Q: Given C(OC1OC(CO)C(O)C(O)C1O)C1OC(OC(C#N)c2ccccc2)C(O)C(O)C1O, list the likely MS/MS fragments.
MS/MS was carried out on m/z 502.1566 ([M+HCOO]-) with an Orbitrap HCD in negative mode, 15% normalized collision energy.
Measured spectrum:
intense (above 30% of base peak): 323.096 [C12H19O10-]; 456.149 [C20H26NO11-]
moderate (5-30%): 89.024 [C3H5O3-]; 179.056 [C6H11O6-]
faint (below 5%): 101.024 [C4H5O3-]; 119.035 [C4H7O4-]; 125.024 [C6H5O3-]; 143.035 [C6H7O4-]; 161.046 [C6H9O5-]; 221.066 [C8H13O7-]; 263.076 [C10H15O8-]; 502.155
